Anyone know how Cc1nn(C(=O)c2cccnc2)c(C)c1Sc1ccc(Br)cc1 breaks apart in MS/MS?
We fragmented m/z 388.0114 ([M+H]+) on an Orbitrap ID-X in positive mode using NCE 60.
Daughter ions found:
mass: [51.0227,78.0334,96.0440,106.0283]
intensity: [8.8,100.0,35.6,72.5]
label: [null,"C5H4N+",null,"C6H4NO+"]
